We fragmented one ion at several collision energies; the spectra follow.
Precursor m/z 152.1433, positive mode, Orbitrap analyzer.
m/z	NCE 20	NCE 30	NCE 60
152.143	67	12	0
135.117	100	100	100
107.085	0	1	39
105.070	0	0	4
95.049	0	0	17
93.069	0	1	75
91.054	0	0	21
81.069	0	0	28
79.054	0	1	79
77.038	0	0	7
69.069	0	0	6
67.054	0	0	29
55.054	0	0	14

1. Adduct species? [M+H]+
2. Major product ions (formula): 135.117 C10H15+, 107.085 C8H11+, 93.069 C7H9+, 91.054 C7H7+, 81.069 C6H9+, 79.054 C6H7+
3. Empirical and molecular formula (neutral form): C10H17N
4. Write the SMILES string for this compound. NC12CC3CC(CC(C3)C1)C2
5. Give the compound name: amantadine
